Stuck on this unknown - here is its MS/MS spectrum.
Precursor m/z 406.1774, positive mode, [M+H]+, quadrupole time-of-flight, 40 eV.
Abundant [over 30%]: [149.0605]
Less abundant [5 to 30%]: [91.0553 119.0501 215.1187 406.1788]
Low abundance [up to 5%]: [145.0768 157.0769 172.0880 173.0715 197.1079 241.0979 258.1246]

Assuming [M+H]+, subtracting the adduct gives 406.1774 - 1.0073 = 405.1701 Da for the neutral.
For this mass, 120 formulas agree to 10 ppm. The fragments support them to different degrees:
C20H24FN3O5 +0.3 ppm, 100%
C21H28NO5P -1.0 ppm, 100%
C22H28ClNO4 -1.4 ppm, 100%
C16H23N9O2S +1.4 ppm, 100%
C23H23N3O4 +3.1 ppm, 100%
Candidate C23H23N3O4 preferred (+3.1 ppm, RDBE 14); candidates such as C20H24FN3O5 achieve the same coverage only with more heteroatom kinds.
Assign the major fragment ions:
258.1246 C14H16N3O2+, loss of C9H8O2
215.1187 C13H15N2O+, loss of C10H9NO3
149.0605 C9H9O2+, loss of C14H15N3O2
119.0501 C8H7O+, loss of C15H17N3O3
91.0553 C7H7+, loss of C16H17N3O4; benzyl/tropylium
Substructures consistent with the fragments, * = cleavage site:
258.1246 *NC(=O)C1CCOC1c1cnn(-c2ccccc2)c1
215.1187 *C1CCOC1c1cnn(-c2ccccc2)c1
149.0605 *C(C)c1ccc2c(c1)OCO2
Assigned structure CC(NC(=O)C1CCOC1c1cnn(-c2ccccc2)c1)c1ccc2c(c1)OCO2; molecular formula C23H23N3O4.
